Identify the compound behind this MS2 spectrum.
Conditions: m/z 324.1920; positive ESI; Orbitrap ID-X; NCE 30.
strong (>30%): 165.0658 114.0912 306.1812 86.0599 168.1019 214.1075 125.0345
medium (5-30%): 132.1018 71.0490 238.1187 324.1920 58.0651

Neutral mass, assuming [M+H]+: 324.1920 - 1.0073 = 323.1847 Da.
Formula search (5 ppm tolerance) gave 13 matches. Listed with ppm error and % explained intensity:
C16H25N3O4 +0.7 ppm, 100%
C14H27F2N3OS +1.3 ppm, 61%
C9H25N9O2S -1.4 ppm, 76%
Fragments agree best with C16H25N3O4, which has 6 rings plus double bonds and a +0.7 ppm error.
Taking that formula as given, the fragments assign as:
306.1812 C16H24N3O3+, loss of water (H2O)
168.1019 C9H14NO2+, loss of C7H12N2O2
165.0658 C8H9N2O2+, loss of C8H17NO2
132.1018 C6H14NO2+, loss of C10H12N2O2
125.0345 C5H5N2O2+, loss of C11H21NO2
114.0912 C6H12NO+, loss of C10H14N2O3
86.0599 C4H8NO+, loss of C12H18N2O3
Give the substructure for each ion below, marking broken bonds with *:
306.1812 *CCC1COCCN1C(=O)CCc1nc(C2CCCC2)no1
168.1019 *CCC(=O)N1CCOCC1CC*
132.1018 *N1CCOCC1CCO
125.0345 *C(=O)CCc1nc(*)no1
So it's O=C(CCc1nc(C2CCCC2)no1)N1CCOCC1CCO, which fits C16H25N3O4.
